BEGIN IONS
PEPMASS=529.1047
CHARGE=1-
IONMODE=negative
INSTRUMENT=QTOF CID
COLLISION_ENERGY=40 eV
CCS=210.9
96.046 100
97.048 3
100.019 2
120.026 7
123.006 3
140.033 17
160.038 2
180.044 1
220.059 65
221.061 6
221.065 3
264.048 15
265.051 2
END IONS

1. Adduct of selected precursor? [2M-H]-
2. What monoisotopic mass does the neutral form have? 265.0562
3. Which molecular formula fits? C10H10F3NO4
4. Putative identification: 5-[(4,4,4-trifluorobutanamido)methyl]furan-2-carboxylic acid
5. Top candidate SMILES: O=C(CCC(F)(F)F)NCc1ccc(C(=O)O)o1
